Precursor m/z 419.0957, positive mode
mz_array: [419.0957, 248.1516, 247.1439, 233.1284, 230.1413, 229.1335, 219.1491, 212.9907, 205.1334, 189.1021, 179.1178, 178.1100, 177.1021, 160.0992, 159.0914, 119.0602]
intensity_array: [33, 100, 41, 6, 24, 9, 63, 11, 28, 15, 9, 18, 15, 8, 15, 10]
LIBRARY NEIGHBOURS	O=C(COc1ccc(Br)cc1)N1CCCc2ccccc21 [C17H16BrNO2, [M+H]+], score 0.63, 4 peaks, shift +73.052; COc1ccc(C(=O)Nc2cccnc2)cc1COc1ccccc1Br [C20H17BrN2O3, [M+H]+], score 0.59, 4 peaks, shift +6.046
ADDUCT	[M+H]+
FORMULA	C20H23BrN2O3
PRECURSOR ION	C20H24BrN2O3+
SMILES	CC(C)(Oc1ccc(Br)cc1)C(=O)Nc1ccccc1N1CCOCC1
INSTRUMENT	Orbitrap ID-X
COLLISION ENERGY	30% (normalized)
